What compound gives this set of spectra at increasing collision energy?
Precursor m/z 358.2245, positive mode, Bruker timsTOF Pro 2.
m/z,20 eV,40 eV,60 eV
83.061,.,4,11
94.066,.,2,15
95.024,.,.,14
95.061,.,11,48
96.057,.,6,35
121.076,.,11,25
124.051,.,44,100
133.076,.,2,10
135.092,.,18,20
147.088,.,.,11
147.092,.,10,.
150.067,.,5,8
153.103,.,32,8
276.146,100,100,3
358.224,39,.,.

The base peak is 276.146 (C13H18N5O2+) when the collision energy is low and 124.051 (C5H6N3O+) when it is high.
adduct: [M+H]+
fragments: 276.146 C13H18N5O2+; 153.103 C8H13N2O+; 147.092 C9H11N2+; 135.092 C8H11N2+; 124.051 C5H6N3O+; 121.076 C7H9N2+; 96.057 C4H6N3+; 95.061 C5H7N2+
formula: C19H27N5O2
smiles: Cn1cc(C2CN(c3cncc(OC4CCCCC4)n3)CC2CO)cn1
name: [(3S,4R)-1-[6-(cyclohexyloxy)pyrazin-2-yl]-4-(1-methyl-1H-pyrazol-4-yl)pyrrolidin-3-yl]methanol
